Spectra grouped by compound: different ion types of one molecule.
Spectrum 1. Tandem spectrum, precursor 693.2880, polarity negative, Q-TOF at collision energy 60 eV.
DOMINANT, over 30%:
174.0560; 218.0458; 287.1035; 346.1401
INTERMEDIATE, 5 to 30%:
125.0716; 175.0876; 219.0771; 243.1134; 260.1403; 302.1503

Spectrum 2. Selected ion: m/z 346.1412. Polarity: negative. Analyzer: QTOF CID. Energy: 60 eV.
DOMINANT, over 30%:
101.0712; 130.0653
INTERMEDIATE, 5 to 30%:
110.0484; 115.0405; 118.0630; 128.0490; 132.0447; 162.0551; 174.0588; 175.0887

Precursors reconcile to 347.1476 from 693.2880 as [2M-H]-; 347.1485 from 346.1412 as [M-H]-.
{"formula": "C17H21N3O5", "fragments": "from the [2M-H]- precursor, 346.1401 C17H20N3O5-; 287.1035 C15H15N2O4-; 218.0458 C11H8NO4-; 175.0876 C10H11N2O-; 174.0560 C10H8NO2-", "smiles": "CC(=O)NC(C)(C)C(=O)NC1CCc2cc(C(=O)O)ccc2NC1=O"}
